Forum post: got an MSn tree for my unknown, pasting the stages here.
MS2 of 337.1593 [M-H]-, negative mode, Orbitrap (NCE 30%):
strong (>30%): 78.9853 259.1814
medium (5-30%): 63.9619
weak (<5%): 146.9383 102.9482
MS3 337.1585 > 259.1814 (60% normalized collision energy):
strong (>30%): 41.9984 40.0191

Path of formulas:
C17H25N2O3S- -(CH2O2S)-> C16H23N2O-
1. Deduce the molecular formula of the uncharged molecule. C17H26N2O3S
2. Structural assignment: CC(NC(=O)CN(C1CCCCC1)S(C)(=O)=O)c1ccccc1
